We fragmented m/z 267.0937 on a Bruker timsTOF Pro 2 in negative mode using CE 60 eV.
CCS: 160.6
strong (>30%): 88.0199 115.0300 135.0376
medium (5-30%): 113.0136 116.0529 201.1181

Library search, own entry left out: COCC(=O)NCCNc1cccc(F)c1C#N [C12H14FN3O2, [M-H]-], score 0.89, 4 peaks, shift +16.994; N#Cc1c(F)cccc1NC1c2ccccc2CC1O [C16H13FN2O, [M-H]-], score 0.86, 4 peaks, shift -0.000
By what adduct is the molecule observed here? [M-H]-
Candidate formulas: C16H13FN2O (-0.8 ppm), C12H22Cl2O2 (+4.8 ppm), C9H10F2N8 (+5.0 ppm), C11H16N4O2S (+5.9 ppm), C6H14F2N8S (-7.6 ppm); 25 CHNOPSFCl formulas within 10 ppm
So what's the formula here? C16H13FN2O
Can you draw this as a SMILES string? N#Cc1cc(F)ccc1NC1c2ccccc2CC1O
Library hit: 5-fluoro-2-{[(1R,2S)-2-hydroxy-2,3-dihydro-1H-inden-1-yl]amino}benzonitrile
